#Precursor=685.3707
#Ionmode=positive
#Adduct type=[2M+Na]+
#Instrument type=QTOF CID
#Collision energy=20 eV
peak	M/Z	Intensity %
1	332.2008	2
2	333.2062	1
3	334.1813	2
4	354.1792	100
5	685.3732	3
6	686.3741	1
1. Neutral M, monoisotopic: 331.1896
2. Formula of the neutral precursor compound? C18H25N3O3
